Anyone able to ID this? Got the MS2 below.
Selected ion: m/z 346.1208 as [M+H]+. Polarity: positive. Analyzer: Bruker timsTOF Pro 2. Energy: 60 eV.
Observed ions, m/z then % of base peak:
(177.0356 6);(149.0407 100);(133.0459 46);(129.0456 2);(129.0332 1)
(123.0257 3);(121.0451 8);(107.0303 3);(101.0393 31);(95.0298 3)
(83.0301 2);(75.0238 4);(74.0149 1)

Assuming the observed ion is [M+H]+, M is 346.1208 - 1.0073 = 345.1135 Da.
Formula: C17H16FN3O4, +3.0 ppm, RDBE 11 (one of 74 candidates at 10 ppm).
Diagnostic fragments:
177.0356 C10H6FO2+, loss of C7H11N3O2
149.0407 C9H6FO+, loss of C8H11N3O3
133.0459 C9H6F+, loss of C8H11N3O4
121.0451 C8H6F+, loss of C9H11N3O4
107.0303 C7H4F+, loss of C10H13N3O4
95.0298 C6H4F+, loss of C11H13N3O4
Assign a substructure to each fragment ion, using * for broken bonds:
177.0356 *C(=O)C1=Cc2cc(F)ccc2OC1
149.0407 *C1=Cc2cc(F)ccc2OC1
95.0298 *c1ccc(F)cc1*
Result: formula C17H16FN3O4, SMILES Cc1noc(C2CC(O)CN2C(=O)C2=Cc3cc(F)ccc3OC2)n1
